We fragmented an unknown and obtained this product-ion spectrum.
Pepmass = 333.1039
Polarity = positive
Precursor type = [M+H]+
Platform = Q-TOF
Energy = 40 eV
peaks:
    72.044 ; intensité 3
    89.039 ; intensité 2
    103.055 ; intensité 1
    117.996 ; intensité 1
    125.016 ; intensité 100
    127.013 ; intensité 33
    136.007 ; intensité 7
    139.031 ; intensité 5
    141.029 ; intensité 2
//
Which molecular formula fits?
C14H21ClN2O3S
2D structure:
CC(C)C(c1ccccc1Cl)N(C)C(=O)CS(=O)(=O)NC
What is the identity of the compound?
N-[1-(2-chlorophenyl)-2-methylpropyl]-N-methyl-2-(methylsulfamoyl)acetamide
